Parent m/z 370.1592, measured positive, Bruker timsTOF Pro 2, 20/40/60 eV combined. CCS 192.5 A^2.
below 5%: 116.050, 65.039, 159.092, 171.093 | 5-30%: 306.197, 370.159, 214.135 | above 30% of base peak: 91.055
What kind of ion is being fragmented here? [M+H]+
What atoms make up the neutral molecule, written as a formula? C20H23N3O2S
Groups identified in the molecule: tertiary amine; nitrile; sulfonamide; benzene ring; piperazine
What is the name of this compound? 4-[(3-methyl-4-phenylmethanesulfonylpiperazin-1-yl)methyl]benzonitrile
Structure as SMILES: CC1CN(Cc2ccc(C#N)cc2)CCN1S(=O)(=O)Cc1ccccc1
